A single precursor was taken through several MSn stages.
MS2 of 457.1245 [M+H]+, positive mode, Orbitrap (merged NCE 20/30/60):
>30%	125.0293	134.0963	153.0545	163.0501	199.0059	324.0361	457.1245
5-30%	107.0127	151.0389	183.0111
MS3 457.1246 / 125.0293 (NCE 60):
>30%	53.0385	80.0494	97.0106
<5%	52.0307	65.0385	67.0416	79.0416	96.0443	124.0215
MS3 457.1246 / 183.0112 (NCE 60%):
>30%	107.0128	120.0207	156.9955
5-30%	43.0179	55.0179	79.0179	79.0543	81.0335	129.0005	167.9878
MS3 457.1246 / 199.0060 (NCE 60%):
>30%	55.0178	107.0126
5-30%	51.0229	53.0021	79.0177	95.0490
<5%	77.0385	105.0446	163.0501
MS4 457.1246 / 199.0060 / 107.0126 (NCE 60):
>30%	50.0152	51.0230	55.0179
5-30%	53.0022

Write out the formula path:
C23H25N2O4S2+, minus C17H18NO4S gives C6H7NS+
C23H25N2O4S2+, minus C15H18N2OS gives C8H7O3S+
C23H25N2O4S2+, minus C15H18N2S gives C8H7O4S+, minus C2H4O2S gives C6H3O2+
Question: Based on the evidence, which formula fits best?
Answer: C23H24N2O4S2
Question: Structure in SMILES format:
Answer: O=S(=O)(NCC(c1ccsc1)N1CCc2ccccc2C1)c1ccc2c(c1)OCCO2
